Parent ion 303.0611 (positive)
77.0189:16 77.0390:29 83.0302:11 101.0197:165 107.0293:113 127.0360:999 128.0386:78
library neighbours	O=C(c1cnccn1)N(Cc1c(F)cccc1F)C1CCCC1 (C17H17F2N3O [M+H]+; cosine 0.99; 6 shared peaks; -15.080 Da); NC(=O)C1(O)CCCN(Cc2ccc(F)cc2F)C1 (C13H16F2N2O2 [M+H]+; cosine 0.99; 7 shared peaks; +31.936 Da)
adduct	[M+H]+
neutral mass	302.0537
formula	C12H12F2N2O3S
fragments	127.0360 C7H5F2+, 107.0293 C7H4F+
groups	sulfonamide; benzene ring; aryl fluoride
smiles	CN(Cc1ccc(F)cc1F)S(=O)(=O)Cc1ccon1
instrument	Bruker timsTOF Pro 2
collision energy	60 eV
ccs	158.0
